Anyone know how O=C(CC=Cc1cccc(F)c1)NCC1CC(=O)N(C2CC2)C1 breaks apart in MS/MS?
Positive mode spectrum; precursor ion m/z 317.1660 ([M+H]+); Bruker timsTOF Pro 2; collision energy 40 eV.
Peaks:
(135.0608, 100)
(72.0806, 43)
(152.0169, 28)
(115.0544, 25)
(133.0449, 15)
(137.0057, 13)
(98.0603, 13)
(109.0447, 10)
(134.0972, 7)
(145.0457, 5)
(138.0921, 4)
(155.1177, 3)
